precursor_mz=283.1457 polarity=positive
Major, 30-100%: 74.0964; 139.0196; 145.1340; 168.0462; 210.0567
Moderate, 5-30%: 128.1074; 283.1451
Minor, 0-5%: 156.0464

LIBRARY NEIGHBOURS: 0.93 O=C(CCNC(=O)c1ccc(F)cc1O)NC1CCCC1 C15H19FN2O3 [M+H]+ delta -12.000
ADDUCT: [M+H]+
NEUTRAL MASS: 282.1380
CANDIDATE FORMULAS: C14H19FN2O3 (+1.6 ppm), C9H23ClN6S (-3.3 ppm), C12H16F2N6 (-7.2 ppm); 23 CHNOPSFCl formulas within 10 ppm
FORMULA: C14H19FN2O3
PRECURSOR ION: C14H20FN2O3+
RDBE: 6
GROUPS: amide, phenol, benzene ring, aryl fluoride
SMILES: CCN(CC)C(=O)CCNC(=O)c1ccc(F)cc1O
INSTRUMENT: Bruker timsTOF Pro 2
COLLISION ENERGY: 20 eV
CCS: 165.2
